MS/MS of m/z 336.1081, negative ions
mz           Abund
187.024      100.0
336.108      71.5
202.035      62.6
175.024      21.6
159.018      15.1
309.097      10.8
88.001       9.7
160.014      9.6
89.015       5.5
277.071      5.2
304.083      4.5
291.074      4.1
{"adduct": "[M-H]-", "formula": "C15H14F3N5O", "fragments": "304.083 C14H9F3N5-, 277.071 C13H8F3N4-, 202.035 C6H3F3N5-, 187.024 C6H2F3N4-", "smiles": "COCc1ccccc1CNc1ccc2nnc(C(F)(F)F)n2n1", "instrument": "Bruker timsTOF Pro 2", "collision_energy": "stepped 20/40/60 eV", "ccs": "173.0"}
